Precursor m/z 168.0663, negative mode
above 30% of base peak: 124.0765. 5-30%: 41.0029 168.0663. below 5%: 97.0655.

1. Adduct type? [M-H]-
2. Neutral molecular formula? C8H11NO3
3. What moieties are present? carboxylic acid
4. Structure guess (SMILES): c1(C(C)(C)C)ncc(C(=O)O)o1
5. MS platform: Orbitrap ID-X
6. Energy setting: stepped or merged NCE 15/20/60
